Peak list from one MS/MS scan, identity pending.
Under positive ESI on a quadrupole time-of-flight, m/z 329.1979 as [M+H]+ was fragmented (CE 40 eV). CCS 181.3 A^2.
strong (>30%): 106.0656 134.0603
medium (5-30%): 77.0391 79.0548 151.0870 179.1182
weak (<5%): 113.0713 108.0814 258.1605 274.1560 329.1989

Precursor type [M+H]+; M(neutral) = 329.1979 - 1.0073 = 328.1906 Da.
formula_candidates=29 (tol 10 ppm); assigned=C18H24N4O2; error=+2.1 ppm; rdbe=9
Product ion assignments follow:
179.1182 C10H15N2O+, loss of C8H10N2O
151.0870 C8H11N2O+, loss of C10H14N2O
134.0603 C8H8NO+, loss of C10H17N3O
113.0713 C5H9N2O+, loss of C13H16N2O
106.0656 C7H8N+, loss of C11H17N3O2
79.0548 C6H7+, loss of C12H18N4O2
77.0391 C6H5+, loss of C12H20N4O2
Final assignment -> N-[(1S,3R)-3-[(5-ethyl-1,3,4-oxadiazol-2-yl)methyl]cyclopentyl]-3,5-dimethylpyridine-4-carboxamide, C18H24N4O2, CCc1nnc(CC2CCC(NC(=O)c3c(C)cncc3C)C2)o1
Heads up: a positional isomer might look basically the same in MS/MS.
